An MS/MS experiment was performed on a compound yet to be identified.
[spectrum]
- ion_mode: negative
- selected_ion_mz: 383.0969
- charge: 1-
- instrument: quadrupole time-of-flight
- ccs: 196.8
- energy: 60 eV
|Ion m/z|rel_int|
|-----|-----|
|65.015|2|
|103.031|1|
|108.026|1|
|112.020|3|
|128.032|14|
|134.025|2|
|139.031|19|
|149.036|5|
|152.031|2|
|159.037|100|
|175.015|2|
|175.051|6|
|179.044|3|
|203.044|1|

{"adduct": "[M-H]-", "formula": "C19H14F2N4O3", "smiles": "CC1Oc2ccc(NC(=O)c3ccn(-c4ccc(F)cc4F)n3)cc2NC1=O", "name": "1-(2,4-difluorophenyl)-N-(2-methyl-3-oxo-3,4-dihydro-2H-1,4-benzoxazin-6-yl)-1H-pyrazole-3-carboxamide"}
